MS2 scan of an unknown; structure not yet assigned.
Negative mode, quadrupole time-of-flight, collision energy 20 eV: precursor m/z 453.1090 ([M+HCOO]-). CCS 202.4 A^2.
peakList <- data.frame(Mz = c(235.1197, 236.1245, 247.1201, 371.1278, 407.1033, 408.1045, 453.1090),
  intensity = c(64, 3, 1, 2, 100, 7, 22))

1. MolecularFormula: C19H22Cl2N4O2
2. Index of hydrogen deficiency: 10
3. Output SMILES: CC(=O)NCC1CCn2ncc(C(=O)NCCc3ccc(Cl)cc3Cl)c2C1
